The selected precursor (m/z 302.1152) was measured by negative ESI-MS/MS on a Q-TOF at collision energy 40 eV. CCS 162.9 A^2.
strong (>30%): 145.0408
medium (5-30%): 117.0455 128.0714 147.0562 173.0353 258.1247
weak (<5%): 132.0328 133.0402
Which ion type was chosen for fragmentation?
[M-H]-
Formula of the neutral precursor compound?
C15H17N3O4
Assigned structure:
O=C(O)C1CCCN(C(=O)Cn2c(=O)[nH]c3ccccc32)C1
